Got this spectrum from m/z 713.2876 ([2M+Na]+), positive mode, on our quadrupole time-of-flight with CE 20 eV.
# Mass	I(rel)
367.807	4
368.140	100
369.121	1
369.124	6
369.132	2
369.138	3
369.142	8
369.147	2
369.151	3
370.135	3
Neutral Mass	345.1489
Formula	C18H20FN3O3
Rdbe	10
